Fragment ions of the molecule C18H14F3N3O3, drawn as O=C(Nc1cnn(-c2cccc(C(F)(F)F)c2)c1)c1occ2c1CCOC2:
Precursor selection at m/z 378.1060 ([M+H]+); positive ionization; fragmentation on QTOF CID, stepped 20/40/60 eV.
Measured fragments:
TALL, over 30%: 378.106 [C18H15F3N3O3+] 151.039 [C8H7O3+] 121.029 [C7H5O2+] | MEDIUM, 5 to 30%: 93.034 [C6H5O+] | SHORT, up to 5%: 360.096 [C18H13F3N3O2+] 207.077 172.037 65.039
